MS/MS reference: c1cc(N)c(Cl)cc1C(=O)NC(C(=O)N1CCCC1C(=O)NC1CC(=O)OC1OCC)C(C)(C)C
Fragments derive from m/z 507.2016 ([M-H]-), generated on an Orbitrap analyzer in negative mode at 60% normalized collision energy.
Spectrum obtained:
# m/z,intensidade,atribuição
52.0188,0.05,C3H2N-
55.0184,0.10,C3H3O-
82.0294,0.41,C4H4NO-
85.0400,0.04,
98.0244,0.04,C4H4NO2-
99.0083,0.31,C4H3O3-
113.0717,1.00,C5H9N2O-
123.0561,0.04,C6H7N2O-
126.0113,0.12,C6H5ClN-
151.0065,0.12,C7H4ClN2-
151.0874,0.31,C8H11N2O-
165.0216,0.04,C8H6ClN2-
169.0980,0.06,C8H13N2O2-
180.0096,0.05,
185.1076,0.04,C12H13N2-
195.0767,0.08,C9H11N2O3-
206.0610,0.06,
221.0846,0.60,C12H14ClN2-
237.0799,0.04,C12H14ClN2O-
265.0744,0.15,C13H14ClN2O2-
